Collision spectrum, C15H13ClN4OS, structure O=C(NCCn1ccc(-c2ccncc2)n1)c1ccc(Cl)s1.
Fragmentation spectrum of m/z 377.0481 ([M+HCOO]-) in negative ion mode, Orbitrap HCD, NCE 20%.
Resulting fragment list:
+++ [30-100%]: 144.0559 [C8H6N3-] 331.0415 [C15H12ClN4OS-]
++ [5-30%]: 116.9565 [C4H2ClS-] 213.0772 [C11H9N4O-]
